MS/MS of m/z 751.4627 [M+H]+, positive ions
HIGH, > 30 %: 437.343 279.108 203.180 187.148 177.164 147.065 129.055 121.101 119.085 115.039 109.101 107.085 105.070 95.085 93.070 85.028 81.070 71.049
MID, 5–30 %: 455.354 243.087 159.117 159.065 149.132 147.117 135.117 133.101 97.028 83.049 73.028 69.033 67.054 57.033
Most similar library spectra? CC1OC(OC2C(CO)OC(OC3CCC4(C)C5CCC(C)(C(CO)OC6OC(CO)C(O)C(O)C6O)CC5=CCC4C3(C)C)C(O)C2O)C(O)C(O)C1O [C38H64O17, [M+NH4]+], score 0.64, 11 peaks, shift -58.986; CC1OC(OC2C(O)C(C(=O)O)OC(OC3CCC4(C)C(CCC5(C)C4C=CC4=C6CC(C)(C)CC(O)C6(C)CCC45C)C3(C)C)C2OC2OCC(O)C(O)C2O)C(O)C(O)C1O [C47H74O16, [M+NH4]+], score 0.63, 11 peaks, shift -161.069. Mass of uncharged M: 750.4554. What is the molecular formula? C41H66O12. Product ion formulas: 437.343 C30H45O2+, 95.085 C7H11+, 85.028 C4H5O2+. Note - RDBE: 9. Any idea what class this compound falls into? Prenol lipids / Triterpenoids. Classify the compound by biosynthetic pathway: Terpenoids > Triterpenoids. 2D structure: C=C(C)C1CCC2(C(=O)O)CCC3(C)C(CCC4C5(C)CCC(OC6OCC(O)C(O)C6OC6OC(C)C(O)C(O)C6O)C(C)(CO)C5CCC43C)C12. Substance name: Pulchinenoside A. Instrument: Orbitrap ID-X. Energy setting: NCE 15/20/60 merged.
